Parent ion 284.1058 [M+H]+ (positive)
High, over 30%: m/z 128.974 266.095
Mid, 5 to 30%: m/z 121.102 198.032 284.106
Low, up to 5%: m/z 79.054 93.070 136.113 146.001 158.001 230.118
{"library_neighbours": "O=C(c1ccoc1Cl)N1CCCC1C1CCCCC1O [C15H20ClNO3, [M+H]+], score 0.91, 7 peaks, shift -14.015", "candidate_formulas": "C15H13F4N (+0.4 ppm), C10H19F2N3S2 (-1.1 ppm), C14H18ClNO3 (+3.5 ppm), C12H14F5NO (-3.6 ppm), C12H14FN3O4 (+6.0 ppm); 29 CHNOPSFCl formulas within 10 ppm", "formula": "C14H18ClNO3", "neutral_losses": "H2O (water) to 266.095", "groups": "amide, alcohol, pyrrolidine, furan, aryl chloride", "smiles": "O=C(c1ccoc1Cl)N1CCCC1C1CCCC1O", "instrument": "Bruker timsTOF Pro 2", "collision_energy": "20 eV", "ccs": "158.1"}
